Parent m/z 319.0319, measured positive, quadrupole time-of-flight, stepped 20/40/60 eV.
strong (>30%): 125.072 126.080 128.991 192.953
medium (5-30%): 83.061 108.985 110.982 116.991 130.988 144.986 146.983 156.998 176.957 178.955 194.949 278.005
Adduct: [M+H]+. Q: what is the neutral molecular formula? C12H12ClFN2O3S. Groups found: sulfonamide; benzene ring; aryl fluoride; aryl chloride. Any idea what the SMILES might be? Cc1noc(C)c1N(C)S(=O)(=O)c1c(F)cccc1Cl.
